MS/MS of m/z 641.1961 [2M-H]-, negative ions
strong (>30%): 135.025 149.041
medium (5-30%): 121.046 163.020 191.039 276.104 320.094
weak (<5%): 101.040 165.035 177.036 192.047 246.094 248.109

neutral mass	321.1013
formula	C16H16FNO5
fragments	320.094 C16H15FNO5-; 276.104 C15H15FNO3-; 246.094 C14H13FNO2-; 163.020 C9H4FO2-; 135.025 C8H4FO-; 121.046 C8H6F-
groups	carboxylic acid, amide, benzene ring, furan, aryl fluoride
smiles	O=C(O)CN(C(=O)c1cc2cc(F)ccc2o1)C1CCOCC1
name	2-[1-(5-fluoro-1-benzofuran-2-yl)-N-(oxan-4-yl)formamido]acetic acid
instrument	Bruker timsTOF Pro 2
collision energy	60 eV
ccs	244.3
